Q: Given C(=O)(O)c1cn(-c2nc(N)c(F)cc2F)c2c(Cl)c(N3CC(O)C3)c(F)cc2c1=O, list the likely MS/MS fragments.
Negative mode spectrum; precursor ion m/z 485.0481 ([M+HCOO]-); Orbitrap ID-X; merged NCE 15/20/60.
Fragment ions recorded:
(44.9978, 130)|(213.0460, 999)|(248.0251, 71)|(257.0358, 114)|(268.0316, 313)|(273.0570, 52)|(275.0463, 66)|(281.0396, 150)|(288.0385, 69)|(293.0124, 903)
(295.0426, 116)|(301.0520, 177)|(319.0625, 88)|(339.0687, 326)|(363.0520, 68)|(375.0452, 126)|(383.0584, 179)|(403.0644, 195)|(419.0347, 177)|(439.0408, 381)
